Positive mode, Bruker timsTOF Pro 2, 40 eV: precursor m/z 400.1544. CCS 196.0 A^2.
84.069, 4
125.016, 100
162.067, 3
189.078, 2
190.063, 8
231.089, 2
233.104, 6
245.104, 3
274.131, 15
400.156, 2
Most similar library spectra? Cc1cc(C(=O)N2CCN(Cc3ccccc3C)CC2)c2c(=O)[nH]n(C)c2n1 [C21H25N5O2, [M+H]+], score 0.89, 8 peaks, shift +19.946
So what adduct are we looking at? [M+H]+
Neutral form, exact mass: 399.1462
Formula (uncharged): C20H22ClN5O2
RDBE: 12
Notes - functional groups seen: amide, tertiary amine, benzene ring, pyridine, piperazine, pyrazole, aryl chloride
Which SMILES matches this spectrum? Cc1cc(C(=O)N2CCN(Cc3ccc(Cl)cc3)CC2)c2c(=O)[nH]n(C)c2n1
